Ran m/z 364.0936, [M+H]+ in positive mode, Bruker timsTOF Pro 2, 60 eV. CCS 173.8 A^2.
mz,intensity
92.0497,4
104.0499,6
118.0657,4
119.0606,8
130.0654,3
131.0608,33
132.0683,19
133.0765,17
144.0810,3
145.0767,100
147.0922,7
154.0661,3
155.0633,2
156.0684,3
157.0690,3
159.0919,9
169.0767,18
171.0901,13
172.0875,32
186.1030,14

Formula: C17H15F2N3O2S
Smiles: Cc1cc(C)n(-c2ccccc2NS(=O)(=O)c2cc(F)ccc2F)n1
Name: N-[2-(3,5-dimethyl-1H-pyrazol-1-yl)phenyl]-2,5-difluorobenzene-1-sulfonamide
